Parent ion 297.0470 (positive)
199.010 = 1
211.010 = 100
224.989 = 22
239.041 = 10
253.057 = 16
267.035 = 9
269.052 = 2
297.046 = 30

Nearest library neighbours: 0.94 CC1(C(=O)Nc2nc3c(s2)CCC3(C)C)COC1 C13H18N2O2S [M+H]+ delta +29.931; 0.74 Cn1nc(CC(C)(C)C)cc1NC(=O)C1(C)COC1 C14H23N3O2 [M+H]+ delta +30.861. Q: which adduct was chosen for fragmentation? [M+H]+. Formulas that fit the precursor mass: C8H16ClF3N2S2 (+0.6 ppm), C17H10FO2P (-1.8 ppm), C7H12ClF3N2O5 (+3.5 ppm), C13H13ClN2O2S (+3.7 ppm), C7H13F4N2O2PS (+8.7 ppm); 74 CHNOPSFCl formulas within 10 ppm. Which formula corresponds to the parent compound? C13H13ClN2O2S. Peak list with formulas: 267.035 C12H12ClN2OS+, 253.057 C12H14ClN2S+, 239.041 C11H12ClN2S+, 224.989 C9H6ClN2OS+, 211.010 C9H8ClN2S+. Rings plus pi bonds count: 8. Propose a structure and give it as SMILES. Cc1ccc(Cl)c2sc(NC(=O)C3(C)COC3)nc12. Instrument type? Bruker timsTOF Pro 2. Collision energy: 20 eV. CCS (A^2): 164.0.
